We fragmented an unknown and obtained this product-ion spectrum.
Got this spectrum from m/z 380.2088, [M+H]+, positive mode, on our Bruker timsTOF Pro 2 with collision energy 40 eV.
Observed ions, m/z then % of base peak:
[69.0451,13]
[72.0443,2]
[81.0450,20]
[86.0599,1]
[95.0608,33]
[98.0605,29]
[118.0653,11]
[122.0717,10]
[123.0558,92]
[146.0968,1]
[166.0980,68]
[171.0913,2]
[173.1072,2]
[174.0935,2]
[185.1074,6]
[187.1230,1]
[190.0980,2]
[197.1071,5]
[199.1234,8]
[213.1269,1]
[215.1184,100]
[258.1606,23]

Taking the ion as [M+H]+, the neutral mass is 380.2088 - 1.0073 = 379.2015 Da.
Elemental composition C21H25N5O2 (+1.8 ppm, RDBE 12), picked from 42 formulas within 10 ppm.
Assign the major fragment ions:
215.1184 C13H15N2O+, loss of C8H11N3O
166.0980 C8H12N3O+, loss of C13H14N2O
123.0558 C6H7N2O+, loss of C15H19N3O
98.0605 C5H8NO+, loss of C16H18N4O
95.0608 C5H7N2+, loss of C16H19N3O2
Fragments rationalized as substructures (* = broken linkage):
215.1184 *OCC(*)c1c(C)nn(-c2ccccc2)c1C
166.0980 *CCN(*)C(=O)CCc1ncc[nH]1
123.0558 *C(=O)CCc1ncc[nH]1
95.0608 *CCc1ncc[nH]1
Confirmed: c1ccccc1-n1nc(C)c(C2COCCN2C(=O)CCc2ncc[nH]2)c1C (C21H25N5O2).
